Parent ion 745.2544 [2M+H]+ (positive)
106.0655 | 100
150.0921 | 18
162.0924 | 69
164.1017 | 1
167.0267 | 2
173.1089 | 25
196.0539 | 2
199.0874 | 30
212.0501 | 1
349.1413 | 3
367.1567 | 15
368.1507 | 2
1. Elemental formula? C20H21ClN2O3
2. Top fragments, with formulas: 199.0874 C12H11N2O+, 162.0924 C10H12NO+, 106.0655 C7H8N+
3. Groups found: amide, benzene ring, aryl chloride
4. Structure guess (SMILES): CCNC(=O)c1ccc(CNC(=O)Cc2cc(Cl)cc3c2OCC3)cc1
5. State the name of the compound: 4-{[2-(5-chloro-2,3-dihydro-1-benzofuran-7-yl)acetamido]methyl}-N-ethylbenzamide
6. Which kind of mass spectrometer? Bruker timsTOF Pro 2
7. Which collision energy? 60 eV
8. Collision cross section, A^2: 259.8
